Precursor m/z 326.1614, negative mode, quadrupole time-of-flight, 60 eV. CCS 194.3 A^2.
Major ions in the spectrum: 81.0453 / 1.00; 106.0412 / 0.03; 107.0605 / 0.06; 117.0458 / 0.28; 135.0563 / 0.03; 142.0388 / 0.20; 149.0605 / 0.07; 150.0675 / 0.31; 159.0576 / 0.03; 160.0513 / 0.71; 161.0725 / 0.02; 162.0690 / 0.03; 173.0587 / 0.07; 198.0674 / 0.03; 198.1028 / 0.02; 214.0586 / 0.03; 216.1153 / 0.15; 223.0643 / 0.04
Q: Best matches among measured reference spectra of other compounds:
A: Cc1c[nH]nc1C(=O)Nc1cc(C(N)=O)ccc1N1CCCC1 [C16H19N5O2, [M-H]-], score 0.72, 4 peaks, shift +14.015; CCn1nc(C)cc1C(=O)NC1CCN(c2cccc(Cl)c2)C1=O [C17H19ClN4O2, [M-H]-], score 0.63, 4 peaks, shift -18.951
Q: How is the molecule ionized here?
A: [M-H]-
Q: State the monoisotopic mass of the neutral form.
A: 327.1695
Q: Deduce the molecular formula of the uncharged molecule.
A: C17H21N5O2
Q: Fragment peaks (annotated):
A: 214.0586 C11H8N3O2-; 160.0513 C8H6N3O-; 150.0675 C7H8N3O-; 117.0458 C7H5N2-; 107.0605 C6H7N2-; 81.0453 C4H5N2-
Q: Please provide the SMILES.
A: C(N)(=O)c1ccc(N2CCCCC2)c(NC(=O)c2c[nH]c(C)n2)c1
